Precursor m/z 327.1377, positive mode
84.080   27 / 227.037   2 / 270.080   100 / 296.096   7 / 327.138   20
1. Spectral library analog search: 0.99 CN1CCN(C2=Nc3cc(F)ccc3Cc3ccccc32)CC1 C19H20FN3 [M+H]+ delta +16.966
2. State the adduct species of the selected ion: [M+H]+
3. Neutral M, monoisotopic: 326.1298
4. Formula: C18H19ClN4
5. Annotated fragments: 296.096 C17H15ClN3+, 270.080 C15H13ClN3+, 84.080 C5H10N+
6. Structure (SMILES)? CN1CCN(C2=Nc3cc(Cl)ccc3Nc3ccccc32)CC1
7. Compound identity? clozapine
8. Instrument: Orbitrap ID-X
9. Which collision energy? 30% (normalized)
